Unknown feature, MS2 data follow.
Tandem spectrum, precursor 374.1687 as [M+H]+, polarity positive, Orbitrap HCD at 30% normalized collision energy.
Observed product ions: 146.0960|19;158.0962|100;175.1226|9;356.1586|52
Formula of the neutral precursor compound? C17H22F3N3O3
Top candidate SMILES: CC(C)(NC(=O)C(F)(F)F)C(=O)N1CCC(O)(Cc2ccccn2)CC1
